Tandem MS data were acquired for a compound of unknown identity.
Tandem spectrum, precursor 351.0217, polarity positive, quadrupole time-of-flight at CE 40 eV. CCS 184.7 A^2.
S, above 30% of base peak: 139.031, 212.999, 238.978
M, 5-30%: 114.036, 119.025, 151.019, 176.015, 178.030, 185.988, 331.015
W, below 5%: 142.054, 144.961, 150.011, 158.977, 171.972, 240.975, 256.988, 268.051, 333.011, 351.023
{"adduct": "[M+H]+", "formula": "C15H9Cl2FN4O", "smiles": "O=C(Nc1ccc(F)nc1)c1ccn(-c2ccc(Cl)c(Cl)c2)n1"}
